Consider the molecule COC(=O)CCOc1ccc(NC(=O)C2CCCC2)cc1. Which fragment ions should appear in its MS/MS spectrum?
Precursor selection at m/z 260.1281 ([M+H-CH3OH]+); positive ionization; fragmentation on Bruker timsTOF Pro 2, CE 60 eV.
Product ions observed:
M/Z & Int. \\
67.0539 & 29 \\
69.0695 & 69 \\
77.0389 & 67 \\
77.0486 & 9 \\
78.0341 & 26 \\
84.0811 & 5 \\
92.0495 & 100 \\
93.0599 & 11 \\
94.0645 & 82 \\
95.0498 & 10 \\
133.0531 & 7 \\
